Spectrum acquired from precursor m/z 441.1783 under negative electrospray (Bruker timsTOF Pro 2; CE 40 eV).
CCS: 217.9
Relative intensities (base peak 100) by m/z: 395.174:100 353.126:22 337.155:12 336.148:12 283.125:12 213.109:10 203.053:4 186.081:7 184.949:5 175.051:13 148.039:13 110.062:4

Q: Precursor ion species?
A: [M+HCOO]-
Q: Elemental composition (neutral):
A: C21H24N4O4
Q: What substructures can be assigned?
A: amide; benzene ring; pyrrolidine
Q: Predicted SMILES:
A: CC(C)c1cc(C(=O)N2CC3CN(C(=O)c4cccc(C(N)=O)c4)CC3C2)on1
Q: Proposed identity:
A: 3-[(3aR,6aS)-5-[3-(propan-2-yl)-1,2-oxazole-5-carbonyl]-octahydropyrrolo[3,4-c]pyrrole-2-carbonyl]benzamide
